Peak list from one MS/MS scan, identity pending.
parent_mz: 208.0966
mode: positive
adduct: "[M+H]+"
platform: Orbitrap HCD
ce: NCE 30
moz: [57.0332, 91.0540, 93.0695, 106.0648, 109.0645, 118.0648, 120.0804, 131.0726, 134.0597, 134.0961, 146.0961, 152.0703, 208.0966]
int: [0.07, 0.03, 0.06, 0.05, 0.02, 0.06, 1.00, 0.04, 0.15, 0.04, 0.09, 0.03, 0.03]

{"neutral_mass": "207.0895", "precursor_ion": "C11H14NO3+", "fragments": "146.0961 C10H12N+, 134.0597 C8H8NO+, 120.0804 C8H10N+", "formula": "C11H13NO3", "rdbe": "6", "class": "Benzene and substituted derivatives / Toluenes", "groups": "alcohol; carbamate; benzene ring", "name": "Toloxatone", "smiles": "Cc1cccc(N2CC(CO)OC2=O)c1"}
